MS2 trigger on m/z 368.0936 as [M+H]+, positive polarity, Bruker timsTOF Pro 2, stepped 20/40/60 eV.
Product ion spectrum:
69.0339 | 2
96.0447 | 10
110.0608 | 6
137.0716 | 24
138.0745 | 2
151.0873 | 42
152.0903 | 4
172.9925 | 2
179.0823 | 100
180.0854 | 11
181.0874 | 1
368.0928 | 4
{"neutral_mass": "367.0854", "fragments": "179.0823 C9H11N2O2+, 151.0873 C8H11N2O+, 137.0716 C7H9N2O+, 96.0447 C5H6NO+", "formula": "C17H19Cl2N3O2", "rdbe": "9", "groups": "amide; benzene ring; pyrimidine; aryl chloride", "smiles": "Cc1nc(C)c(CCC(=O)NCCc2ccc(Cl)cc2Cl)c(=O)[nH]1"}
